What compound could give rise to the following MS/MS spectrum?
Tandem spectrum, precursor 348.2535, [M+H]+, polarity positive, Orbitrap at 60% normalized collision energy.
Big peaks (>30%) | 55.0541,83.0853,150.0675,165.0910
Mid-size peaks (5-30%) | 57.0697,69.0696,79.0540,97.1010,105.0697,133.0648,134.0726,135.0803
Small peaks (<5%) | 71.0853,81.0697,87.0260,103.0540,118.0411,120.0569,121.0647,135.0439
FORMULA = C21H33NO3
SMILES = CCCCC1CCC(C(=O)NCCc2ccc(OC)c(OC)c2)CC1
NAME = 4-butyl-N-[2-(3,4-dimethoxyphenyl)ethyl]cyclohexanecarboxamide
